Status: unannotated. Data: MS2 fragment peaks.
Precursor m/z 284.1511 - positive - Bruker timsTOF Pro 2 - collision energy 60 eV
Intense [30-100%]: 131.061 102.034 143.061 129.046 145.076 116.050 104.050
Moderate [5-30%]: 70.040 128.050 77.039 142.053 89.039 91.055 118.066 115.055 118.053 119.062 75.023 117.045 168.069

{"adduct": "[M+H]+", "formula": "C15H17N5O", "groups": "aniline nitrogen; nitrile; benzene ring; morpholine", "smiles": "CCn1cnnc1C1CN(c2ccc(C#N)cc2)CCO1"}
